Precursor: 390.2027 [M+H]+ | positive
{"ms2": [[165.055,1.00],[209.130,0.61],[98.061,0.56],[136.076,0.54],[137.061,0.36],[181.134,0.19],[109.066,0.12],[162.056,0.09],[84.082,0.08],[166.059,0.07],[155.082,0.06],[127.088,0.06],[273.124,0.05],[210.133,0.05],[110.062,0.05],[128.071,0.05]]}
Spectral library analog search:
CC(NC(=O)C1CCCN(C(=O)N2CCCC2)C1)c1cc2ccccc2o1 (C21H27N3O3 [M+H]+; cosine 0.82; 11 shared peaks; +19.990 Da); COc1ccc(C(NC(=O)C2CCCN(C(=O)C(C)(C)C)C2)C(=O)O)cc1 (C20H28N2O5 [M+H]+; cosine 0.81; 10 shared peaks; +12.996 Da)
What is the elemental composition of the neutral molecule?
C20H27N3O5
Assign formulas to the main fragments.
209.130 C11H17N2O2+; 165.055 C9H9O3+; 137.061 C8H9O2+; 136.076 C8H10NO+; 98.061 C5H8NO+
Structural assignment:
COc1ccc(C(NC(=O)C2CCCN(C(=O)N3CCCC3)C2)C(=O)O)cc1
Identify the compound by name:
2-(4-methoxyphenyl)-2-{[1-(pyrrolidine-1-carbonyl)piperidin-3-yl]formamido}acetic acid
Instrument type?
Bruker timsTOF Pro 2
Collision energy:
40 eV
CCS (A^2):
193.7
